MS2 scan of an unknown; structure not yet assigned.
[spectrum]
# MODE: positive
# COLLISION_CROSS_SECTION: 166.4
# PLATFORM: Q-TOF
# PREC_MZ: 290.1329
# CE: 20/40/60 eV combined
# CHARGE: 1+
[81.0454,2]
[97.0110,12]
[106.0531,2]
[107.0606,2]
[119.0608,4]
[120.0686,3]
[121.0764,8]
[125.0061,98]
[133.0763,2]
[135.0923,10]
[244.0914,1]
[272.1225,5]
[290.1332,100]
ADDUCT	[M+H]+
FORMULA	C15H19N3OS
SMILES	Cc1cscc1C(=O)N(C)CC1CCn2ccnc2C1
